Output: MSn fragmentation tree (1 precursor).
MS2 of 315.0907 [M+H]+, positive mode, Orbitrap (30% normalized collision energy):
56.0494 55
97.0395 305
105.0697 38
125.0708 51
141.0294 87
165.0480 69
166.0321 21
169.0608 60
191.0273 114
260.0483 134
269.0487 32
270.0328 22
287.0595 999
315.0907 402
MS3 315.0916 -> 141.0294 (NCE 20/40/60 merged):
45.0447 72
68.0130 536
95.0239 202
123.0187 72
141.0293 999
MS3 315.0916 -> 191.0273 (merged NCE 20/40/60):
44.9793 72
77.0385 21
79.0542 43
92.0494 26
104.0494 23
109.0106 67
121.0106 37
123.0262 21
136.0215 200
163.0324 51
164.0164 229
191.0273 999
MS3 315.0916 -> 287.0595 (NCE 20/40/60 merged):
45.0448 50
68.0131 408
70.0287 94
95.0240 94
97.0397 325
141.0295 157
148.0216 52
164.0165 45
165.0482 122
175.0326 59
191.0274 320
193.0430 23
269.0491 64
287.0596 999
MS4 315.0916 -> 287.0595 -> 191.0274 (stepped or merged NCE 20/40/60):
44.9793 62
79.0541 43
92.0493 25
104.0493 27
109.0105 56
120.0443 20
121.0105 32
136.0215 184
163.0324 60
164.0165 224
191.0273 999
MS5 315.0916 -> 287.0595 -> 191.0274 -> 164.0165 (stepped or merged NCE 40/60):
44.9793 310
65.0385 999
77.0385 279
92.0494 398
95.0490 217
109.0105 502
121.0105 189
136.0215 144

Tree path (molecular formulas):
C15H15N4O2S+ -(C6H8N2O)-> C9H7N2OS+
C15H15N4O2S+ -(C2H4)-> C13H11N4O2S+ -(C4H4N2O)-> C9H7N2OS+ -(CHN)-> C8H6NOS+
Give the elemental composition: C15H14N4O2S
Structure, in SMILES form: CCOc1cc(C(=O)Nc2nc3c(C)cccc3s2)ncn1
